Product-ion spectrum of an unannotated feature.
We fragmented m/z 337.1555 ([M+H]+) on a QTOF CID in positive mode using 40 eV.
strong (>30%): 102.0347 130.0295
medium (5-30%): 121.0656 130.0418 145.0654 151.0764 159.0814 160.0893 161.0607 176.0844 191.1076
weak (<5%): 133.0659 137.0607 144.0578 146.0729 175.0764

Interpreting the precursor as [M+H]+ gives M = 337.1555 - 1.0073, i.e. 336.1482 Da.
10 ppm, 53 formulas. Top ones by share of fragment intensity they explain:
C13H20N8OS +0.4 ppm, 100%
C17H21FN2O4 -0.9 ppm, 100%
C20H20N2O3 +2.5 ppm, 100%
C15H21ClN6O +5.0 ppm, 100%
C14H21N6O2P +5.5 ppm, 100%
Tied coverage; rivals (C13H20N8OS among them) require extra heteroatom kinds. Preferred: C20H20N2O3, +2.5 ppm, RDBE 12.
Observed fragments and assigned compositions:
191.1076 C12H15O2+, loss of C8H6N2O
176.0844 C11H12O2+, loss of C9H9N2O
160.0893 C11H12O+, loss of C9H9N2O2
130.0295 C8H4NO+, loss of C12H17NO2
102.0347 C7H4N+, loss of C13H17NO3
Result: 4-{3-[(3,5-dimethoxyphenyl)methyl]azetidine-1-carbonyl}benzonitrile | C20H20N2O3 | COc1cc(CC2CN(C(=O)c3ccc(C#N)cc3)C2)cc(OC)c1
